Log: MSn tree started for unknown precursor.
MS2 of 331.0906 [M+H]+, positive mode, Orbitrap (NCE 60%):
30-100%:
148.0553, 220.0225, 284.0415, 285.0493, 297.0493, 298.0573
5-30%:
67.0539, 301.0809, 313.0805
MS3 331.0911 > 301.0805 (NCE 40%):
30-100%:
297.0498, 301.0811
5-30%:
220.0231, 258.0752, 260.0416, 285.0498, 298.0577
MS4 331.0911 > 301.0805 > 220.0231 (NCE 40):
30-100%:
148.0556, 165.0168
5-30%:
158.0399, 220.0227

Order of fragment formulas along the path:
C17H16FN2O2S+ -(CH2O)-> C16H14FN2OS+
1. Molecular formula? C17H15FN2O2S
2. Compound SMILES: C1COCCC1c1nc2cc(-c3ccc(F)cc3)sc2c(=O)[nH]1
